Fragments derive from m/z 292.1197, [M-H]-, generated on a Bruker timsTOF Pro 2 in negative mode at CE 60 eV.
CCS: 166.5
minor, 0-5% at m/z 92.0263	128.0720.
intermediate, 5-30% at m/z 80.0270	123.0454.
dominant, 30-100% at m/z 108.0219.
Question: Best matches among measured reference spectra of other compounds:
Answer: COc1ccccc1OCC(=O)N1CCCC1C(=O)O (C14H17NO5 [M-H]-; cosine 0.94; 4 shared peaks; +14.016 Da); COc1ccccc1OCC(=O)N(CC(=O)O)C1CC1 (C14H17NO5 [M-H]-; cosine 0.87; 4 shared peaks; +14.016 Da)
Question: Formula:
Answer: C15H19NO5
Question: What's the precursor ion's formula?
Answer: C15H18NO5-
Question: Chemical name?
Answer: 1-[2-(3-methoxyphenoxy)acetyl]-2-methylpyrrolidine-2-carboxylic acid
Question: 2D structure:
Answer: COc1cccc(OCC(=O)N2CCCC2(C)C(=O)O)c1
